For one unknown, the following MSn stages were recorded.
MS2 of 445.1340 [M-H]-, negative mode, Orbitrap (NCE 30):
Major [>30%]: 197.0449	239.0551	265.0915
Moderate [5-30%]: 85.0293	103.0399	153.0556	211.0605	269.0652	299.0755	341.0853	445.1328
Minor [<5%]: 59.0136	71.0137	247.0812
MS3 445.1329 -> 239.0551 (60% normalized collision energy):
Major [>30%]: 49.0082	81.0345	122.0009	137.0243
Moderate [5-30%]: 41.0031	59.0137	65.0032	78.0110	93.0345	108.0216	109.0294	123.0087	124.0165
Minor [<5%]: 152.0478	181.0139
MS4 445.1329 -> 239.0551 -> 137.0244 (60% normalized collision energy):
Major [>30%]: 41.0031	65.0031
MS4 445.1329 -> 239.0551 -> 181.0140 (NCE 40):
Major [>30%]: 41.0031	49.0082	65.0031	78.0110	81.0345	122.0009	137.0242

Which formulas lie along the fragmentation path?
C19H25O12- -(C8H14O6)-> C11H11O6- -(C4H6O3)-> C7H5O3-
C19H25O12- -(C8H14O6)-> C11H11O6- -(C3H6O)-> C8H5O5-
Formula	C19H26O12
Class	Hydrolyzable tannins
Smiles	COc1cc(C(=O)OCC2OC(OC(C)(C)C(=O)O)C(O)C(O)C2O)cc(OC)c1O
